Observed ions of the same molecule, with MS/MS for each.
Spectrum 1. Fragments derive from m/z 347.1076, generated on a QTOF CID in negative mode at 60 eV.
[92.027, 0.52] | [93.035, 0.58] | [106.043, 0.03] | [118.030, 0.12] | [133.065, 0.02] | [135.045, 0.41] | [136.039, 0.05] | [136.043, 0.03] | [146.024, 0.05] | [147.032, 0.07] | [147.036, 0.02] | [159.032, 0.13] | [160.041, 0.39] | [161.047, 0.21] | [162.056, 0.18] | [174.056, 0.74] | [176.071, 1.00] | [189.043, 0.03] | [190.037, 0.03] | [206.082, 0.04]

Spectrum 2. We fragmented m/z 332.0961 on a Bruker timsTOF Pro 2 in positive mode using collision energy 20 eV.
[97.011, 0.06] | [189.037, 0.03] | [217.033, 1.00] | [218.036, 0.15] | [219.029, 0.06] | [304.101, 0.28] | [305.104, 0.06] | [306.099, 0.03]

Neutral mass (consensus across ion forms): 348.1149 from 347.1076 as [M-H]-, 348.1154 from 332.0961 as [M+H-NH3]+
{"formula": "C17H20N2O4S", "fragments": "from the [M-H]- precursor, 176.071 C10H10NO2-, 174.056 C10H8NO2-, 135.045 C8H7O2-, 93.035 C6H5O-, 92.027 C6H4O-", "name": "3-methoxy-2-methyl-2-({3-[(thiophen-2-yl)methoxy]phenyl}formamido)propanamide", "smiles": "COCC(C)(NC(=O)c1cccc(OCc2cccs2)c1)C(N)=O"}
